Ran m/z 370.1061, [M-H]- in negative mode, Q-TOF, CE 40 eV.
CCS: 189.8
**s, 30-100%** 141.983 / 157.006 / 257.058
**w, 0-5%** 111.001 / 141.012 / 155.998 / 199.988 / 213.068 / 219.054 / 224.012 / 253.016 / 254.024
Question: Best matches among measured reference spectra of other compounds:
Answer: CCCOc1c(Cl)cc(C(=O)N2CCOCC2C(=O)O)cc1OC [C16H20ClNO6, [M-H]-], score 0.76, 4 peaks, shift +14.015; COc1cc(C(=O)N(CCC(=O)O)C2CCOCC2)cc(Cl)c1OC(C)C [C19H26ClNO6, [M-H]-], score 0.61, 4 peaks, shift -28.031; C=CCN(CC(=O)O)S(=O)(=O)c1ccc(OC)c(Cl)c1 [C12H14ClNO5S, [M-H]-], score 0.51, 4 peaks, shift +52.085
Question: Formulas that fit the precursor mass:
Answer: C17H22ClNO6 (-0.5 ppm), C14H16F3N7S (-1.7 ppm), C24H18FNS (-2.8 ppm), C9H16F3N9O2S (+9.2 ppm); 111 CHNOPSFCl formulas within 10 ppm
Question: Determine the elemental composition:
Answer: C17H22ClNO6
Question: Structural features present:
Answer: carboxylic acid; amide; methoxy; benzene ring; morpholine; aryl chloride
Question: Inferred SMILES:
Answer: COc1cc(C(=O)N2CCOCC2C(=O)O)cc(Cl)c1OCC(C)C
